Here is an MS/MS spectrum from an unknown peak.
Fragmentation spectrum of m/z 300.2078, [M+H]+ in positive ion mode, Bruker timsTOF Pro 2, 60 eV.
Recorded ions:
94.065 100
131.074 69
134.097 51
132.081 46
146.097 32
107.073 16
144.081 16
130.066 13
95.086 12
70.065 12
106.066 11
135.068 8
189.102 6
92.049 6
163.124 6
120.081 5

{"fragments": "146.097 C10H12N+; 144.081 C10H10N+; 134.097 C9H12N+; 132.081 C9H10N+; 131.074 C9H9N+; 130.066 C9H8N+; 107.073 C7H9N+; 94.065 C6H8N+", "diagnostic_ions": "70.065 = pyrrolinium (proline/pyrrolidine immonium)", "formula": "C18H25N3O", "groups": "urea, pyridine, pyrrolidine", "smiles": "Cc1cccc(C2CCCN2C(=O)NC2CC3CCC2C3)n1"}
